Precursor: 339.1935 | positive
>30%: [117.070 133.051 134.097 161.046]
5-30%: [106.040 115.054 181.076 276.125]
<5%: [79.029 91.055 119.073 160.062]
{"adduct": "[M+H]+", "formula": "C18H22N6O", "diagnostic_ions": "91.055 = benzyl/tropylium", "smiles": "Cc1ccc(C(CNC(=O)Cc2nc3ncccn3n2)N(C)C)cc1", "instrument": "Bruker timsTOF Pro 2", "collision_energy": "40 eV", "ccs": "179.4"}
